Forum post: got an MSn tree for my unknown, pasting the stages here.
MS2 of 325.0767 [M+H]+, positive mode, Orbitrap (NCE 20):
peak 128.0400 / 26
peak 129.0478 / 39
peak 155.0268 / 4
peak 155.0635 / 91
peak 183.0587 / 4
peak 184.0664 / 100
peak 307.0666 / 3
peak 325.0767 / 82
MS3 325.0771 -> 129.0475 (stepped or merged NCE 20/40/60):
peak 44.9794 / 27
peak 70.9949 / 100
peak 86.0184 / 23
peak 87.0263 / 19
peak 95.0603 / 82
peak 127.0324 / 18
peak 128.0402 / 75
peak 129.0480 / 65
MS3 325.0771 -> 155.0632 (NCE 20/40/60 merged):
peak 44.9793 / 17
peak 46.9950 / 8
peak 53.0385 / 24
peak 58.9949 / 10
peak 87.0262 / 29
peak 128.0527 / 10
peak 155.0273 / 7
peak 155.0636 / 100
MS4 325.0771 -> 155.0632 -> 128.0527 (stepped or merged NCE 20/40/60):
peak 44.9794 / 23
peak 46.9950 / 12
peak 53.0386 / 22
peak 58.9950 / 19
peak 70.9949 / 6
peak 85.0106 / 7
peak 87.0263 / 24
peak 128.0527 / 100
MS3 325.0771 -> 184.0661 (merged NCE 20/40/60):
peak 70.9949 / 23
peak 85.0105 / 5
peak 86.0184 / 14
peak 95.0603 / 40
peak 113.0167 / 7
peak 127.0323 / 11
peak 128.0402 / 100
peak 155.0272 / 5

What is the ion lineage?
C15H18ClN2O2S+ -(C10H9ClO2)-> C5H9N2S+
C15H18ClN2O2S+ -(C8H7ClO2)-> C7H11N2S+ -(CHN)-> C6H10NS+
C15H18ClN2O2S+ -(C7H6ClO)-> C8H12N2OS+
1. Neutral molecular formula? C15H17ClN2O2S
2. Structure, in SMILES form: Cc1cc(Cl)ccc1OC(C)C(=O)Nc1nc(C)c(C)s1
